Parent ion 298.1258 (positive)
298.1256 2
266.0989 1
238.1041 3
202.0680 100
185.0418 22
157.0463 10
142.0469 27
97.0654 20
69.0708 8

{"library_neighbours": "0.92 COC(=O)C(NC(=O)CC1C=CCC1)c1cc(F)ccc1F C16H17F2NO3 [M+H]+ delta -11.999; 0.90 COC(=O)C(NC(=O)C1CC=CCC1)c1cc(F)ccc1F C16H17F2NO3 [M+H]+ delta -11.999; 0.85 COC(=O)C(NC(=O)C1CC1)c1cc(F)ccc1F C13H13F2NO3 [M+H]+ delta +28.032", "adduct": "[M+H]+", "formula": "C15H17F2NO3", "smiles": "COC(=O)C(NC(=O)C1CCCC1)c1cc(F)ccc1F", "instrument": "Bruker timsTOF Pro 2", "collision_energy": "20 eV", "ccs": "164.3"}
